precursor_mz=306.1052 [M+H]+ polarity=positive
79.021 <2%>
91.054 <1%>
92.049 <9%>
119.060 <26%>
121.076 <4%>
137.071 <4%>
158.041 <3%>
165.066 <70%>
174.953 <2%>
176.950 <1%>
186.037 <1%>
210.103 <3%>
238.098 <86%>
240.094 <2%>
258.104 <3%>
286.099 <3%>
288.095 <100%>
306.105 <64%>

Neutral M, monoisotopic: 305.0976
Candidate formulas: C15H13F2N3O2 (+1.1 ppm), C10H16F5N3S (-1.9 ppm), C12H17ClF5N (+3.1 ppm), C12H20ClN3O2S (+4.7 ppm); 24 CHNOPSFCl formulas within 5 ppm
Formula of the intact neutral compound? C15H13F2N3O2
Which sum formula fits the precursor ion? C15H14F2N3O2+
Putative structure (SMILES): c1cc(OC(F)F)ccc1NC(=O)c1cc2c(nn1)CCC2
Instrument: Orbitrap ID-X
Which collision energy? NCE 30%
